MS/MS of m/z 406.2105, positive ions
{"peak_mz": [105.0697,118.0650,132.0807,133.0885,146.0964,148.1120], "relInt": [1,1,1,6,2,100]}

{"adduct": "[M+H]+", "candidate_formulas": "C16H34ClF2N3O2S (+1.0 ppm), C22H26F3N3O (+1.1 ppm), C14H25F2N9O3 (-4.0 ppm), C18H33FN3O2PS (+4.2 ppm); 41 CHNOPSFCl formulas within 5 ppm", "formula": "C22H26F3N3O", "fragments": "148.1120 C10H14N+, 133.0885 C9H11N+", "smiles": "CC(NC(=O)C1CNCC1c1ccc(C(F)(F)F)cc1)c1ccc(N(C)C)cc1", "instrument": "Orbitrap ID-X", "collision_energy": "NCE 60"}
